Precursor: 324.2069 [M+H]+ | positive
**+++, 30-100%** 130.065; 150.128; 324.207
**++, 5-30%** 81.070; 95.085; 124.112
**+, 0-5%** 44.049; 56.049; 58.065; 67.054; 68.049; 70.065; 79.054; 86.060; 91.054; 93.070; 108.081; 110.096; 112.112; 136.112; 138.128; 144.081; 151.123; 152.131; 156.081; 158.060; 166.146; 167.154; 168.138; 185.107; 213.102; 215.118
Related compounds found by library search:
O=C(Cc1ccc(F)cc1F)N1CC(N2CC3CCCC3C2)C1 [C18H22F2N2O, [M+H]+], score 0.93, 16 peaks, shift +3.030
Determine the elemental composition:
C20H25N3O
Identify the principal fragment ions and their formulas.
150.128 C10H16N+; 130.065 C9H8N+; 124.112 C8H14N+; 95.085 C7H11+; 81.070 C6H9+
Which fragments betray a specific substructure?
130.065 = indolylmethyl (quinolinium)
IHD?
10
Please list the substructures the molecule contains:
amide; tertiary amine; benzene ring; indole; pyrrolidine
Best-matching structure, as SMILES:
C1CC2CN(C3CN(C(=O)Cc4c[nH]c5ccccc45)C3)CC2C1
Instrument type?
Orbitrap ID-X
Collision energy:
stepped or merged NCE 20/30/45/60
